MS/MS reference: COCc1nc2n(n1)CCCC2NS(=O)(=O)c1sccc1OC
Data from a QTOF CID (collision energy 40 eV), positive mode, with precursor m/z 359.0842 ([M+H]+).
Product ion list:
m/z,intensidade
136.0879,1.00
166.0984,0.47
150.0909,0.31
263.0958,0.16
149.0831,0.16
213.0451,0.12
134.0722,0.11
176.9684,0.09
